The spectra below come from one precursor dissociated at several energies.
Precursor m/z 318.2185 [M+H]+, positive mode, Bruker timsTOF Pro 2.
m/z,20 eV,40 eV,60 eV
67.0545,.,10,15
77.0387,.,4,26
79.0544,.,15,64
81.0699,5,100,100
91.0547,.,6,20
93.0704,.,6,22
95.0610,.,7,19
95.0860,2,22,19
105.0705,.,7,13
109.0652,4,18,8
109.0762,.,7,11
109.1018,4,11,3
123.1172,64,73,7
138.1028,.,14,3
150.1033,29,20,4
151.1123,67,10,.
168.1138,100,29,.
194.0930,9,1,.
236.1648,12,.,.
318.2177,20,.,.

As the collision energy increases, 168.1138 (C8H14N3O+) gives way to 81.0699 (C6H9+) as the dominant ion.
Give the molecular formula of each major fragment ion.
236.1648 C14H22NO2+; 168.1138 C8H14N3O+; 151.1123 C10H15O+; 150.1033 C8H12N3+; 138.1028 C7H12N3+; 123.1172 C9H15+; 109.1018 C8H13+; 109.0762 C6H9N2+
Based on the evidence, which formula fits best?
C18H27N3O2
What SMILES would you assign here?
CC(C)=CC1C(C(=O)NC2CCOC2c2cnn(C)c2)C1(C)C
